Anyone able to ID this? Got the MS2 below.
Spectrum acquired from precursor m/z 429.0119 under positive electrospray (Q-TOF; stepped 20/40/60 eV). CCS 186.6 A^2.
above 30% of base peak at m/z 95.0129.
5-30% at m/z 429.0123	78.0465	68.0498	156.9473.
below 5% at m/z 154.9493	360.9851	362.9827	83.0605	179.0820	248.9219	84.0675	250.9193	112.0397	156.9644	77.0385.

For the [M+H]+ case the neutral comes to 429.0119 - 1.0073 = 428.0046 Da.
Elemental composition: C16H17BrN2O5S, +1.1 ppm, RDBE 9.
Candidate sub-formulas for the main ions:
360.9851 C12H14BrN2O4S+, loss of C4H4O
154.9493 C6H4Br+, loss of C10H14N2O5S
95.0129 C5H3O2+, loss of C11H15BrN2O3S
78.0465 C6H6+, loss of C10H12BrN2O5S
68.0498 C4H6N+, loss of C12H12BrNO5S
Cleaved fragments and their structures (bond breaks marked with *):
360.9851 *C(=O)N1CCN(S(=O)(=O)c2cc(Br)ccc2OC)CC1
154.9493 *c1ccc(Br)cc1*
95.0129 *C(=O)c1ccco1
Compound: COc1ccc(Br)cc1S(=O)(=O)N1CCN(C(=O)c2ccco2)CC1; Formula: C16H17BrN2O5S
